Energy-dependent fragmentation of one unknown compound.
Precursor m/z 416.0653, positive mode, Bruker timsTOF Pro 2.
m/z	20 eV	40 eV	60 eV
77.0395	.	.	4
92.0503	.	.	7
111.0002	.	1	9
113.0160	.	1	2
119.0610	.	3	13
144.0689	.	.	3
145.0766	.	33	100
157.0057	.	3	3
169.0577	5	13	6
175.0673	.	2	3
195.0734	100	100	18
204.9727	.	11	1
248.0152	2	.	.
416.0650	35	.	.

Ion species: [M+H]+
Fragment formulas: 204.9727 C7H6ClO3S+, 195.0734 C10H9F2N2+, 169.0577 C8H7F2N2+
Elemental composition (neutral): C17H16ClF2N3O3S
Structure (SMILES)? COc1cc(Cl)ccc1S(=O)(=O)NC(C)c1nc2ccccc2n1C(F)F
